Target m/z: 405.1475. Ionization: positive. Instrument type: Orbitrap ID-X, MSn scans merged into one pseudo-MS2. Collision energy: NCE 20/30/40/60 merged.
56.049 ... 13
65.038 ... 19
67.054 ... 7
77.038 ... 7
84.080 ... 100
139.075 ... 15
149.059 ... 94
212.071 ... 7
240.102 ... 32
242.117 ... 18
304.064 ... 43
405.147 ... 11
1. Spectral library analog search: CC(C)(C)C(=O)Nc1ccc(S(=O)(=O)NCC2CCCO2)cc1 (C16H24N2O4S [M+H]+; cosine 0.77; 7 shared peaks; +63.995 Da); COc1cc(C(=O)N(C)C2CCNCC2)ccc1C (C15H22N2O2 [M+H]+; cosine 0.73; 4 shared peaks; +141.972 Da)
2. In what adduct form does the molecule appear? [M+H]+
3. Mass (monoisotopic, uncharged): 404.1406
4. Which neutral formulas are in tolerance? C20H24N2O5S (-0.9 ppm), C15H27F2O8P (-2.3 ppm), C14H30Cl2N4O3S (-3.3 ppm), C17H22F6O4 (-5.0 ppm); 83 CHNOPSFCl formulas within 5 ppm
5. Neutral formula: C20H24N2O5S
6. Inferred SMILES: c1(OCC)cccc(C(=O)Nc2ccc(S(=O)(=O)NCC3CCCO3)cc2)c1
